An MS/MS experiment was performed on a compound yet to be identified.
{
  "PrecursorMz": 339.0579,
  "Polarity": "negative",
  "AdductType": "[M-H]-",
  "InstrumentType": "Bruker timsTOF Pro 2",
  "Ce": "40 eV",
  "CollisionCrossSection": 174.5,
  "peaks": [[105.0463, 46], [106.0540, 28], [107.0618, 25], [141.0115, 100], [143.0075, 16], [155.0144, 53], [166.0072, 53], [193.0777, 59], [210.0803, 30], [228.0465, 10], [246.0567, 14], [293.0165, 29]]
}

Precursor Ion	C15H16ClN2O3S-
Fragments	293.0165 C13H10ClN2O2S-; 141.0115 C7H6ClO-; 107.0618 C6H7N2-; 106.0540 C6H6N2-; 105.0463 C6H5N2-
Formula	C15H17ClN2O3S
Smiles	CCOc1cc(C)c(Cl)cc1S(=O)(=O)Nc1ncccc1C
